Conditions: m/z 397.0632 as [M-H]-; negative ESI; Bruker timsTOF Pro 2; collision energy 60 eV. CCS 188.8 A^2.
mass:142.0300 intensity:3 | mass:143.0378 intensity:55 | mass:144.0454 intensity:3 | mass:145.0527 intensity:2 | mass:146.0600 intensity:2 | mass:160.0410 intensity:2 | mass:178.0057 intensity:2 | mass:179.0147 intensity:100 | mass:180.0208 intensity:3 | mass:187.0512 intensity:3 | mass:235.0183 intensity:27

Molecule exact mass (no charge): 398.0703. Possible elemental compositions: C17H19ClN2O5S (+0.4 ppm), C18H17F2O6P (-6.5 ppm), C18H9F3N6O2 (-8.6 ppm), C10H13ClF2N8O5 (+9.9 ppm); 234 CHNOPSFCl formulas within 10 ppm. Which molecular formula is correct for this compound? C17H19ClN2O5S. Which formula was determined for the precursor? C17H18ClN2O5S-. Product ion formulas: 235.0183 C10H7N2O3S-; 144.0454 C9H6NO-; 142.0300 C9H4NO-. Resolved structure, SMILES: COCCN(Cc1ccco1)S(=O)(=O)c1cc2c(cc1Cl)CCC(=O)N2.
